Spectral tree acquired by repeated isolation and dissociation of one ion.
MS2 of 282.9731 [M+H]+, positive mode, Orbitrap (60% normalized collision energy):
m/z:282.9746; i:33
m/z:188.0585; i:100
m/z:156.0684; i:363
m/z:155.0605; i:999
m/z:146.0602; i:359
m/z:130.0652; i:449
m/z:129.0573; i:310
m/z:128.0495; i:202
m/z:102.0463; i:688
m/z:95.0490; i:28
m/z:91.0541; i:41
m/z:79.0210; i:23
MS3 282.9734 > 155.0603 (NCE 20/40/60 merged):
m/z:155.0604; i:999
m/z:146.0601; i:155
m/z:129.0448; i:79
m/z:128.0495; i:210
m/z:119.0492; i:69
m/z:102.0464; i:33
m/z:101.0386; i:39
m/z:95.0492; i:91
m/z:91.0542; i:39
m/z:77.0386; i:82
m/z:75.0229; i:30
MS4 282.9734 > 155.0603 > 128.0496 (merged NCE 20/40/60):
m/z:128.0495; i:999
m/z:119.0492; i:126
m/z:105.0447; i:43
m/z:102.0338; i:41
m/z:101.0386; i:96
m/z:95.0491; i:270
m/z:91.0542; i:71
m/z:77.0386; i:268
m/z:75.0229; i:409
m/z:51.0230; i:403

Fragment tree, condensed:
C10H8IN2+ -(HI)-> C10H7N2+ -(CHN)-> C9H6N+
{"formula": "C10H7IN2", "class": "Pyrimidines and pyrimidine derivatives", "smiles": "Ic1cc(-c2ccccc2)ncn1", "name": "4-iodo-6-phenylpyrimidine"}
